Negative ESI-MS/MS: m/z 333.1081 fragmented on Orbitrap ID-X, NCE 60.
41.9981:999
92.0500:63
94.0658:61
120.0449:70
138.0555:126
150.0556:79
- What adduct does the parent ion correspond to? [M-H]-
- Candidate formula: C16H18N2O6
- What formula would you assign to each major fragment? 150.0556 C8H8NO2-, 138.0555 C7H8NO2-, 120.0449 C7H6NO-, 92.0500 C6H6N-, 41.9981 CNO-
- Any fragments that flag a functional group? 41.9981 = cyanate
- Proposed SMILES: COc1cccc(C(=O)NC2CC(N)(C(=O)O)C3C(C(=O)O)C23)c1
